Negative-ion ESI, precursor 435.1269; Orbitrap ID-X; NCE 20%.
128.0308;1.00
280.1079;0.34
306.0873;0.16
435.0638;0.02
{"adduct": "[M-H]-", "formula": "C23H18F2N4O3", "smiles": "COc1ccc(-n2c(C)nc3ccc(NC(=O)Nc4cc(F)ccc4F)cc3c2=O)cc1"}
